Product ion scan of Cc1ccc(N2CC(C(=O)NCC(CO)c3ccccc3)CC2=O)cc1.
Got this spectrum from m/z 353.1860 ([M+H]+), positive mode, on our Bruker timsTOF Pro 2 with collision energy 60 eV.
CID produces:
data = [(65.039, 2), (77.039, 6, "C6H5+"), (91.055, 53, "C7H7+"), (93.071, 8, "C7H9+"), (115.055, 11, "C9H7+"), (117.071, 13, "C9H9+"), (118.067, 7, "C8H8N+"), (120.082, 100, "C8H10N+")]
CCS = 186.5
